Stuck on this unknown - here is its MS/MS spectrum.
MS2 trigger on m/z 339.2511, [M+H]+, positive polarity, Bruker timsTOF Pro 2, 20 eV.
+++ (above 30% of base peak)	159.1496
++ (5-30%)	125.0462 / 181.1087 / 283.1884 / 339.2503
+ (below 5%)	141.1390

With [M+H]+ as the ion type, we get M = 339.2511 - 1.0073 = 338.2438.
Even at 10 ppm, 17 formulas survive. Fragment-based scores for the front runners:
C16H30N6O2 +2.4 ppm, 100%
C11H31ClN10 +4.9 ppm, 100%
C15H34N2O6 +6.3 ppm, 97%
C11H28F2N10 -8.3 ppm, 81%
C14H29F3N6 +9.6 ppm, 100%
C16H30N6O2 or C11H31ClN10? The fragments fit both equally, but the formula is C16H30N6O2 (+2.4 ppm, RDBE 5).
So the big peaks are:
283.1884 C12H23N6O2+, loss of butene (C4H8)
181.1087 C8H13N4O+, loss of C8H18N2O
159.1496 C8H19N2O+, loss of C8H12N4O
141.1390 C8H17N2+, loss of C8H14N4O2
125.0462 C4H5N4O+, loss of C12H26N2O
Fragment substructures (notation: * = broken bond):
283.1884 *n1ncnc1CNC(=O)N1CCN(CC(C)(C)O)CC1
181.1087 *C(=O)NCc1ncnn1C(C)(C)C
159.1496 *N1CCN(CC(C)(C)O)CC1
141.1390 *N1CCN(CC(*)(C)C)CC1
Hence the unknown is N(Cc1ncnn1C(C)(C)C)C(=O)N1CCN(CC(C)(C)O)CC1, corresponding to C16H30N6O2.
